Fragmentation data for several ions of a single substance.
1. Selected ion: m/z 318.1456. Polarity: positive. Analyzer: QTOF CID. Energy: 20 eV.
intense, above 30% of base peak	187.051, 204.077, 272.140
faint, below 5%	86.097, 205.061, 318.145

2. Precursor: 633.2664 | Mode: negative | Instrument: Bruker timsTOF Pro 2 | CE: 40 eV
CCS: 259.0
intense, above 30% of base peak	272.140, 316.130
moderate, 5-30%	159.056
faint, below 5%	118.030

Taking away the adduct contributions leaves 317.1383 from 318.1456 as [M+H]+, 317.1368 from 633.2664 as [2M-H]-.
{"formula": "C16H19N3O4", "fragments": "from the [2M-H]- precursor, 316.130 C16H18N3O4-, 272.140 C15H18N3O2-, 159.056 C9H7N2O-", "smiles": "CCC(C)C(NC(=O)c1cc(-c2ccccc2O)[nH]n1)C(=O)O"}
